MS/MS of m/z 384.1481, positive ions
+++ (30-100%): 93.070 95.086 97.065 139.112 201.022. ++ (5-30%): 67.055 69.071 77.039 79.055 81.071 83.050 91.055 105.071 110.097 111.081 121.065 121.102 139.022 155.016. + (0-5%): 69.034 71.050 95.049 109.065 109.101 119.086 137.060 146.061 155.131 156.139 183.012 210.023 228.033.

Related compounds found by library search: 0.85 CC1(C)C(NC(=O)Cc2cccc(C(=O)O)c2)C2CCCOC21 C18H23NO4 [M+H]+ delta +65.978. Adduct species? [M+H]+. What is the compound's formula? C18H25NO6S. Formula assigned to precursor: C18H26NO6S+. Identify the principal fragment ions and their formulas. 139.112 C9H15O+; 97.065 C6H9O+; 93.070 C7H9+. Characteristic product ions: 91.055 = benzyl/tropylium, 77.039 = phenyl. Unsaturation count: 7. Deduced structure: COc1ccc(S(=O)(=O)NC2C3CCCOC3C2(C)C)c(CC(=O)O)c1. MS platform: Bruker timsTOF Pro 2. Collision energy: 40 eV. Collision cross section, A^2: 183.4.
